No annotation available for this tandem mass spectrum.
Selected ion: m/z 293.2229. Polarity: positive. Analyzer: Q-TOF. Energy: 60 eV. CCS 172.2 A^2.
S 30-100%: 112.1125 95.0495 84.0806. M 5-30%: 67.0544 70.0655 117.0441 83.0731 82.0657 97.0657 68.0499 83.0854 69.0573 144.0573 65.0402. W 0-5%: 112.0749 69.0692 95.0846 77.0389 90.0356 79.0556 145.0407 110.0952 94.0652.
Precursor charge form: [M+H]+. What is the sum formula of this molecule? C17H28N2O2. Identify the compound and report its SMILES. C1(NCc2occc2C)CCN(C(=O)C(C)C)CC1CC.
